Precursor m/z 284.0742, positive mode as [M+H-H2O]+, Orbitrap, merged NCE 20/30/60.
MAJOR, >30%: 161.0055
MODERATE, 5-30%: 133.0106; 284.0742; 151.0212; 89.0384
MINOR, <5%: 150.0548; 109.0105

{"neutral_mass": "301.0773", "fragments": "161.0055 C9H5OS+; 133.0106 C8H5S+; 89.0384 C7H5+", "formula": "C16H15NO3S", "rdbe": "10", "groups": "amide; alcohol; benzene ring; furan; thiophene", "smiles": "CC(O)(CNC(=O)c1cc2ccccc2s1)c1ccco1"}
